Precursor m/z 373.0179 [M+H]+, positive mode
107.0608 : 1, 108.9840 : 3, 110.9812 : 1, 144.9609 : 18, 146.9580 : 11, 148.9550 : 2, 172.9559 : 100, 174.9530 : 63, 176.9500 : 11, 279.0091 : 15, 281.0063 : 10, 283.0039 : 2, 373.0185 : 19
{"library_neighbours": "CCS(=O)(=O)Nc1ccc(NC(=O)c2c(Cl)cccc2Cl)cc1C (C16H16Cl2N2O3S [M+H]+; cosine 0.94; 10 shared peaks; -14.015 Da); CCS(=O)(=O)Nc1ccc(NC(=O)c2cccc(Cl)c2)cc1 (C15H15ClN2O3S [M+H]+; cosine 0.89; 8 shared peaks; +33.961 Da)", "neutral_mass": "372.0102", "formula": "C15H14Cl2N2O3S", "smiles": "O=C(Nc1ccc(NS(=O)(=O)CC)cc1)c1ccc(Cl)cc1Cl", "instrument": "Bruker timsTOF Pro 2", "collision_energy": "20/40/60 eV combined", "ccs": "189.0"}
